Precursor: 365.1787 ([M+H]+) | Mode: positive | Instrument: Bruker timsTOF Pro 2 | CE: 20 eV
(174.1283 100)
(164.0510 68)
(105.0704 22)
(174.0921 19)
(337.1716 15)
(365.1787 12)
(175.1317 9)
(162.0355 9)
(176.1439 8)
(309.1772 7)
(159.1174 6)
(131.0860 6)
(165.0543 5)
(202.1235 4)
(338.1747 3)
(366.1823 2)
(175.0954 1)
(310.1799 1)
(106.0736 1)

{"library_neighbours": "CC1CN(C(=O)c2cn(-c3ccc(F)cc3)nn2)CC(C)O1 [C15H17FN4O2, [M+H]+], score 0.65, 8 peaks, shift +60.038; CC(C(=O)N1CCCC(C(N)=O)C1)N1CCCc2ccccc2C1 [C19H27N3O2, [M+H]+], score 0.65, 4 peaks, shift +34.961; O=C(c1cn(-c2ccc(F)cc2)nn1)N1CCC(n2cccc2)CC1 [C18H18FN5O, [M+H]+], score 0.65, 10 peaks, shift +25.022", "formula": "C21H21FN4O", "fragments": "176.1439 C12H18N+, 174.1283 C12H16N+, 174.0921 C11H12NO+, 131.0860 C10H11+, 105.0704 C8H9+", "smiles": "c1(C(=O)N2CCC(c3ccccc3C)CC2)cn(-c2ccc(F)cc2)nn1"}
